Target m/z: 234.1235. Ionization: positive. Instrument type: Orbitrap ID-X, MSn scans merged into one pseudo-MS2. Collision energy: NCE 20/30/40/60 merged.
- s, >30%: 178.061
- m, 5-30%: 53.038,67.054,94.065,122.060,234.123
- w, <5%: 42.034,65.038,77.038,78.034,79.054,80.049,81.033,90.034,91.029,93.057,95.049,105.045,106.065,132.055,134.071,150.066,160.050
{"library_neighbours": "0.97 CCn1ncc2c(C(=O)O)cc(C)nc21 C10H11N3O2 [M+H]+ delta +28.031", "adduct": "[M+H]+", "formula": "C12H15N3O2", "precursor_ion": "C12H16N3O2+", "fragments": "178.061 C8H8N3O2+, 150.066 C7H8N3O+", "rdbe": "7", "groups": "carboxylic acid, pyridine, pyrazole", "smiles": "CCC(C)n1ncc2c(C(=O)O)cc(C)nc21"}
